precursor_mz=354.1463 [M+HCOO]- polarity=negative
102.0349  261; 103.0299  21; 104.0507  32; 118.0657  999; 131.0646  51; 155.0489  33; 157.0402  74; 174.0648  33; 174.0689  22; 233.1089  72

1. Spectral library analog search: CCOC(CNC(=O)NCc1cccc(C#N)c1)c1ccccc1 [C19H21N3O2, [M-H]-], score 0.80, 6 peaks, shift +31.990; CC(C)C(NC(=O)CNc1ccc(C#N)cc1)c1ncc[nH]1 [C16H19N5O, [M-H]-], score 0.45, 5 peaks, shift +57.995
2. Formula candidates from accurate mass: C18H19N3O2 (+1.2 ppm), C13H22F3N3S (-1.8 ppm), C10H24ClN7S (-6.9 ppm), C13H25FNO4P (-7.8 ppm); 27 CHNOPSFCl formulas within 10 ppm
3. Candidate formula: C18H19N3O2
4. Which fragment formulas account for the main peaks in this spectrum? 157.0402 C9H5N2O-, 118.0657 C8H8N-, 102.0349 C7H4N-
5. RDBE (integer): 11
6. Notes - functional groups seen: methoxy, nitrile, urea, benzene ring
7. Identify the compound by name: 3-[(4-cyanophenyl)methyl]-1-(2-methoxy-2-phenylethyl)urea
8. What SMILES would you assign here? COC(CNC(=O)NCc1ccc(C#N)cc1)c1ccccc1
9. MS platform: Bruker timsTOF Pro 2
10. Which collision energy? 40 eV
11. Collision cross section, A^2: 187.7
